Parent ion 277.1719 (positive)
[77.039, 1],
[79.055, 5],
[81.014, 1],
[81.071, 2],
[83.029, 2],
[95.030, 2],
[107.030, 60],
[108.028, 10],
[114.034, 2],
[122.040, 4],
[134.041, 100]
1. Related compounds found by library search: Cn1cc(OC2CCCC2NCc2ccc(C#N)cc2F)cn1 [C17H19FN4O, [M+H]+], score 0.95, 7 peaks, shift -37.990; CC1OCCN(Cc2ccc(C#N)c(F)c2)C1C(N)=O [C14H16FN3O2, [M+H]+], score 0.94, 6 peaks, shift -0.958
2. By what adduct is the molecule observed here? [M+H]+
3. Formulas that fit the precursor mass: C16H21FN2O (+3.0 ppm), C6H19F3N8O (+4.5 ppm), C11H21F5N2 (+7.7 ppm), C13H25FN2OS (-9.2 ppm); 13 CHNOPSFCl formulas within 10 ppm
4. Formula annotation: C16H21FN2O
5. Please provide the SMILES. CC(CC1CCOCC1)NCc1cc(C#N)ccc1F
6. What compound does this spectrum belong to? 4-fluoro-3-({[1-(oxan-4-yl)propan-2-yl]amino}methyl)benzonitrile
7. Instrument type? Bruker timsTOF Pro 2
8. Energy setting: 60 eV
9. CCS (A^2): 166.7
